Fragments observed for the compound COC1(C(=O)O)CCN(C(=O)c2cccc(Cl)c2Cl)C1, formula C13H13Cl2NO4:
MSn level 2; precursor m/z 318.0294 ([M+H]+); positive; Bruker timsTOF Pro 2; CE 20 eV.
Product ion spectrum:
S (over 30%): 172.9563, 318.0291
M (5 to 30%): 100.0758, 272.0245
